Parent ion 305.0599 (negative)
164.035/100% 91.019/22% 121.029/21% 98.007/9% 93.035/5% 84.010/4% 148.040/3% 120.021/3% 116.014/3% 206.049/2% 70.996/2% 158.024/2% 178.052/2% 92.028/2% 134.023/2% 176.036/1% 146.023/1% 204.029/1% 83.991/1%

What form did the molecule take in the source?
[M-H]-
Formula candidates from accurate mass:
C14H14N2O4S (-0.8 ppm), C13H17F2O2PS (+5.5 ppm), C10H13F2N4O3P (-7.0 ppm); 72 CHNOPSFCl formulas within 10 ppm
Chemical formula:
C14H14N2O4S
Identify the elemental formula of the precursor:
C14H13N2O4S-
Assign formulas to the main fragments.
164.035 C8H6NO3-, 121.029 C7H5O2-, 98.007 C4H4NS-, 93.035 C6H5O-, 91.019 C6H3O-, 84.010 C3H2NO2-
Substructures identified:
amide, alcohol, benzene ring, thiazole
Inferred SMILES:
O=C(NC(CO)Cc1cncs1)c1ccc2c(c1)OCO2
MS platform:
Bruker timsTOF Pro 2
Collision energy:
40 eV
Collision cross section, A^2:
170.3
